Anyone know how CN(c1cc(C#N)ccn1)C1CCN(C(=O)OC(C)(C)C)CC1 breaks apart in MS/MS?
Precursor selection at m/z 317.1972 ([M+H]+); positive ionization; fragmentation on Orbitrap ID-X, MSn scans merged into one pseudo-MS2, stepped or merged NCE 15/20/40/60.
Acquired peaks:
42.0338/4 [C2H4N+] 55.0541/17 [C4H7+] 56.0493/45 [C3H6N+] 57.0697/12 [C4H9+] 67.0540/5 [C5H7+] 84.0806/88 [C5H10N+] 92.0368/5 119.0477/3 [C6H5N3+] 128.0706/39 [C6H10NO2+] 134.0712/21 [C7H8N3+] 217.1450/24 [C12H17N4+] 261.1347/100 [C13H17N4O2+]
